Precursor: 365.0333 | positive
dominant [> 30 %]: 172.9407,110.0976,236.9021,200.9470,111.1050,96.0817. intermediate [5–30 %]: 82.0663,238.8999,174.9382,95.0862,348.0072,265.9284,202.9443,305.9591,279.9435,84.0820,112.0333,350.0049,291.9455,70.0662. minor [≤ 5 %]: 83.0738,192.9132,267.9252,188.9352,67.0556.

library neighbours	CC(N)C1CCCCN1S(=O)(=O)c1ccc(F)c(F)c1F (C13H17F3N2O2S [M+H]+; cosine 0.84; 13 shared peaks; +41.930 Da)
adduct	[M+H]+
formula	C13H18BrFN2O2S
fragments	236.9021 C6H3BrFO2S+; 172.9407 C6H3BrF+; 110.0976 C7H12N+
smiles	CC(N)C1CCCCN1S(=O)(=O)c1cc(F)ccc1Br
instrument	Bruker timsTOF Pro 2
collision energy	40 eV
ccs	168.3
